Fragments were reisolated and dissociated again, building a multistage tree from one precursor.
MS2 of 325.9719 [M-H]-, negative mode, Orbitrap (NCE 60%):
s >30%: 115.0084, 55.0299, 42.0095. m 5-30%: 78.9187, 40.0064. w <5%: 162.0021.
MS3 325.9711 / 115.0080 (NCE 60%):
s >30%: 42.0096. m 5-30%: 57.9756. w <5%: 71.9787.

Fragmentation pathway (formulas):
C10H9BrN5OS-, minus C8H6BrNO gives C2H3N4S-
Predicted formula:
C10H10BrN5OS
Can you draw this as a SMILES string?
Cn1nnnc1SCC(=O)Nc1cccc(Br)c1
Name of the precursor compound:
N-(3-bromophenyl)-2-[(1-methyl-1H-tetraazol-5-yl)sulfanyl]acetamide
